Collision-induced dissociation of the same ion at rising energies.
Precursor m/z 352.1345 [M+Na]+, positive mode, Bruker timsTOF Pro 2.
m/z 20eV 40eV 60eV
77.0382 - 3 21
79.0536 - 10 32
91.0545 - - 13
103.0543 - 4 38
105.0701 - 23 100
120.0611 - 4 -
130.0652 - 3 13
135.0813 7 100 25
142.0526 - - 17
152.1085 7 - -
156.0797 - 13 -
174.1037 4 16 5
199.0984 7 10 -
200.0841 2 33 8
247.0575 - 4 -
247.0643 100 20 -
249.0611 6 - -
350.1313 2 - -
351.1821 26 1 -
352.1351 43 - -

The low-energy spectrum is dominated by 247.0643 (C11H14NNaO2S+), the high-energy spectrum by 105.0701 (C8H9+).
Q: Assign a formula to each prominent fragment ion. 247.0643 C11H14NNaO2S+; 156.0797 C11H10N+; 130.0652 C9H8N+; 105.0701 C8H9+; 103.0543 C8H7+; 91.0545 C7H7+; 79.0536 C6H7+; 77.0382 C6H5+
Neutral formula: C19H23NO2S
Molecular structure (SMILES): Cc1ccccc1CCNC(=O)CS(=O)Cc1ccccc1C
Compound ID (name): N-[2-(2-methylphenyl)ethyl]-2-[(2-methylphenyl)methanesulfinyl]acetamide
